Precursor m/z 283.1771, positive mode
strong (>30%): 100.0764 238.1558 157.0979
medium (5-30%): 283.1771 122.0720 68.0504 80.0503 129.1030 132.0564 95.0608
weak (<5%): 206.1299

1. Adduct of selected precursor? [M+H]+
2. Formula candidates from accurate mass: C10H23FN4O4 (-1.8 ppm), C13H22N4O3 (+2.2 ppm), C11H24F2N4S (+3.0 ppm); 11 CHNOPSFCl formulas within 10 ppm
3. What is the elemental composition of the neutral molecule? C13H22N4O3
4. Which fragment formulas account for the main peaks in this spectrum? 238.1558 C12H20N3O2+; 157.0979 C7H13N2O2+; 100.0764 C5H10NO+
5. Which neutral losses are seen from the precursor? CH3NO (formamide (or NH3 + CO)) to 238.1558
6. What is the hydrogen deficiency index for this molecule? 5
7. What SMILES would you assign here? C(C)(C)(C)c1nc(CN2CC(OC)CC2C(N)=O)no1
8. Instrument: Bruker timsTOF Pro 2
9. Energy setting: stepped 20/40/60 eV
